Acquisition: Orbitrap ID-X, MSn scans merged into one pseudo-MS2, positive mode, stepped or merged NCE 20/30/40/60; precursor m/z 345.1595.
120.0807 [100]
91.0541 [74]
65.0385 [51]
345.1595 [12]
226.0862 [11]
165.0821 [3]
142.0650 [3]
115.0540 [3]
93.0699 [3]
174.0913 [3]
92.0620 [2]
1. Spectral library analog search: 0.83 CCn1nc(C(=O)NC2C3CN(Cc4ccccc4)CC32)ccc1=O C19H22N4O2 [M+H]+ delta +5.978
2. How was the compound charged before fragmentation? [M+H]+
3. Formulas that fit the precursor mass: C14H30ClFN2S2 (-0.2 ppm), C22H20N2O2 (-0.7 ppm), C13H22FN6O2P (-1.1 ppm); 31 CHNOPSFCl formulas within 5 ppm
4. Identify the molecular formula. C22H20N2O2
5. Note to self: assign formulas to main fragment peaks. 226.0862 C14H12NO2+, 142.0650 C10H8N+, 120.0807 C8H10N+, 115.0540 C9H7+, 93.0699 C7H9+, 91.0541 C7H7+
6. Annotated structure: O=C(Nc1ccc2ccccc2c1)C1CC(=O)N(c2ccccc2C)C1
